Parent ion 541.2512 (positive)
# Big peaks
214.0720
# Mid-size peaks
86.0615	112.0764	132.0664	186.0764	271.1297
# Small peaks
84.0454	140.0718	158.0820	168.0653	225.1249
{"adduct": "[2M+H]+", "formula": "C12H18N2O5", "smiles": "C1COC(C(=O)O)CN1C(=O)C1CC(=O)N(CC)C1", "instrument": "Bruker timsTOF Pro 2", "collision_energy": "60 eV", "ccs": "207.8"}
